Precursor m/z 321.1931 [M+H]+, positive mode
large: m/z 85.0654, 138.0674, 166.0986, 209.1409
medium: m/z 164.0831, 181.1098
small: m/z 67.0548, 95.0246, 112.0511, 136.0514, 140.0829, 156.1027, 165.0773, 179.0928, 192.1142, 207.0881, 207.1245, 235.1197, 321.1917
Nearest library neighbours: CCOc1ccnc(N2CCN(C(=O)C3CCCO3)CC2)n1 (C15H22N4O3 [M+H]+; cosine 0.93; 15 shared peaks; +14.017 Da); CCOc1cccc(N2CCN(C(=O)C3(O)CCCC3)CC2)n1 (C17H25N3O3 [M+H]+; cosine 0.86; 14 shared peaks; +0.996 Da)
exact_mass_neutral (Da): 320.1848
What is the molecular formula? C16H24N4O3
Write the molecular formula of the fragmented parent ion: C16H25N4O3+
Main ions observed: 209.1409 C10H17N4O+, 138.0674 C6H8N3O+, 85.0654 C5H9O+
What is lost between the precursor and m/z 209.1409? C6H8O2
Structure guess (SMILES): c1(OCC)ccnc(N2CCN(C(=O)C3CCCCO3)CC2)n1
MS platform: Bruker timsTOF Pro 2
Which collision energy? 40 eV
Collision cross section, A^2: 172.9
